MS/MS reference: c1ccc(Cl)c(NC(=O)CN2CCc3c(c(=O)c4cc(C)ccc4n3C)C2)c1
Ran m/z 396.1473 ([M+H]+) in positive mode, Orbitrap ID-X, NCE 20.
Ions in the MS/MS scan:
140.0261 48 C7H7ClN+
197.0476 132 C9H10ClN2O+
200.1070 473 C13H14NO+
212.1070 294 C14H14NO+
241.1336 286 C15H17N2O+
394.1315 26
396.1473 999 C22H23ClN3O2+
